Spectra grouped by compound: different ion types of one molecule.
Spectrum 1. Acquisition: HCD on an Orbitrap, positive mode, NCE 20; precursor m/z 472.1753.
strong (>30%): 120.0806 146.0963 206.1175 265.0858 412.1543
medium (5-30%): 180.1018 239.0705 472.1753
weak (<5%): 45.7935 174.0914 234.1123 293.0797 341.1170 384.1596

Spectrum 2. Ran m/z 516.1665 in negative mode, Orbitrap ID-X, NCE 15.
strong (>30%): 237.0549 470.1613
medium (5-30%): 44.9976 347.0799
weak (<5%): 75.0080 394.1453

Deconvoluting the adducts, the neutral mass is 471.1680 from 472.1753 as [M+H]+; 471.1683 from 516.1665 as [M+HCOO]-.
Formula	C28H25NO6
Fragments	from the [M+HCOO]- precursor, 470.1613 C28H24NO6-, 394.1453 C26H20NO3-, 347.0799 C20H13NO5-, 237.0549 C15H9O3-, 44.9976 CHO2-
Class	Neoflavonoids
Smiles	COC(=O)C(Cc1ccccc1)NC(=O)C(C)Oc1ccc2c(-c3ccccc3)cc(=O)oc2c1
Name	EiM07-19709
